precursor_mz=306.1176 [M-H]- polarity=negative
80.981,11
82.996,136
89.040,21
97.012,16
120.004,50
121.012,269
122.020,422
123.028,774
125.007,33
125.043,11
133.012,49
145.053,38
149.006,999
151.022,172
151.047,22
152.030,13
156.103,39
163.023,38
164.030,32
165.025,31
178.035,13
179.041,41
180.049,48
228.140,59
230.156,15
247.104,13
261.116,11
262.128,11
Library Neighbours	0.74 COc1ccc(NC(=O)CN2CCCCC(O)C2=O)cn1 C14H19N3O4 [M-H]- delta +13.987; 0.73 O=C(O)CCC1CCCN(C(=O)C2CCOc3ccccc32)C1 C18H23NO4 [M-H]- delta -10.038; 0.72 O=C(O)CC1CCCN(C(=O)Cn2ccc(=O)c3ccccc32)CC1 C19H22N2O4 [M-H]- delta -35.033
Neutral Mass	307.1242
Formula	C16H21NO3S
Smiles	O=C(O)CN(C(=O)C1CC1c1ccsc1)C1CCCCC1
Name	rac-2-{N-cyclohexyl-1-[(1R,2R)-2-(thiophen-3-yl)cyclopropyl]formamido}acetic acid
Instrument	Bruker timsTOF Pro 2
Collision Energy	40 eV
Ccs	178.1
